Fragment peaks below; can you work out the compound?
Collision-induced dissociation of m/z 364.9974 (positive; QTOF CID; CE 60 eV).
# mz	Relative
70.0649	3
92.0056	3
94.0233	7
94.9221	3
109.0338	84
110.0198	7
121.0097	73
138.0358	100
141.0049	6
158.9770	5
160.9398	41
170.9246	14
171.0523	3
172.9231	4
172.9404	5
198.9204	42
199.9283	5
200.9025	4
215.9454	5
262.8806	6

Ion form [M+H]+; neutral M computed as 364.9974 - 1.0073 = 363.9901.
Allowing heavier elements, C12H14BrFN2O3S fits at +2.4 ppm (RDBE 6).
Identify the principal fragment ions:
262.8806 C7HBrFO3S+, loss of C5H14N2
215.9454 C7H4BrFNO+, loss of C5H11NO2S
172.9404 C6H3BrF+, loss of C6H12N2O3S
170.9246 C6HBrF+, loss of C6H14N2O3S
138.0358 C7H5FNO+, loss of C5H10BrNO2S
70.0649 C4H8N+, loss of C8H7BrFNO3S
Pretty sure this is CCC1CC1NS(=O)(=O)c1cc(C(N)=O)c(F)cc1Br - formula checks out as C12H14BrFN2O3S.
